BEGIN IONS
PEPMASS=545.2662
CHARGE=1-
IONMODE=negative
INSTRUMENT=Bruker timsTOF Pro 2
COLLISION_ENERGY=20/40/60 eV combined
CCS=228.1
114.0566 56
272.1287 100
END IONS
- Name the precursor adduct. [2M-H]-
- what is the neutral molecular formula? C16H19NO3
- Key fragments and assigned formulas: 272.1287 C16H18NO3-; 114.0566 C5H8NO2-
- Tentative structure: O=C(O)C1CCN(C(=O)Cc2ccc3c(c2)CCC3)C1
